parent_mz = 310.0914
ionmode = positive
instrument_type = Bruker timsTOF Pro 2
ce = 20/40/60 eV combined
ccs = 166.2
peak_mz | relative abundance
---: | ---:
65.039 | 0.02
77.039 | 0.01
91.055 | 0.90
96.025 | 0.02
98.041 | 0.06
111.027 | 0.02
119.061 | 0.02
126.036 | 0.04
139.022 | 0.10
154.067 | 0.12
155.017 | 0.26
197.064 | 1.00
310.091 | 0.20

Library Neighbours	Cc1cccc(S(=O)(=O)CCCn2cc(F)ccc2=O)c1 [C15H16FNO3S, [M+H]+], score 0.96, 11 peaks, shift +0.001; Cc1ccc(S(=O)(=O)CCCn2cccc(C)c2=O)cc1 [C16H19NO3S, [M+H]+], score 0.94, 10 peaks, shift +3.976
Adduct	[M+H]+
Candidate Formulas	C9H16ClN5O5 (+0.4 ppm), C15H16FNO3S (+2.0 ppm), C10H19N3O4S2 (+7.8 ppm), C8H17F2NO9 (-9.8 ppm); 49 CHNOPSFCl formulas within 10 ppm
Formula	C15H16FNO3S
Groups	sulfone, benzene ring, pyridine, aryl fluoride
Smiles	Cc1ccc(S(=O)(=O)CCCn2cc(F)ccc2=O)cc1
Name	5-fluoro-1-[3-(4-methylbenzenesulfonyl)propyl]-1,2-dihydropyridin-2-one
